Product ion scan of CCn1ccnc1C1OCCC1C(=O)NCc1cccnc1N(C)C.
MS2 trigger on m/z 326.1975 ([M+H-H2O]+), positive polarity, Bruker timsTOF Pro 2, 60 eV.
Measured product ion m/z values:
# | mz | rel_int | Annotation
1 | 91.030 | 0.22 | C5H3N2+
2 | 119.025 | 0.80 | 
3 | 131.062 | 0.14 | C8H7N2+
4 | 147.057 | 0.17 | C8H7N2O+
5 | 158.048 | 0.16 | 
6 | 171.057 | 1.00 | C10H7N2O+
7 | 172.063 | 0.94 | 
8 | 174.067 | 0.64 | C9H8N3O+
9 | 183.044 | 0.15 | 
10 | 215.094 | 0.78 | 
